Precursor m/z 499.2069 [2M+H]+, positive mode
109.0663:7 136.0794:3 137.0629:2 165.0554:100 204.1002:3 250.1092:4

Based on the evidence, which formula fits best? C13H15NO4. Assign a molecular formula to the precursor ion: C26H31N2O8+. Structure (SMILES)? COc1ccc(C(NC(=O)C2CC2)C(=O)O)cc1. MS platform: Bruker timsTOF Pro 2. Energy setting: 40 eV. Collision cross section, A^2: 219.4.
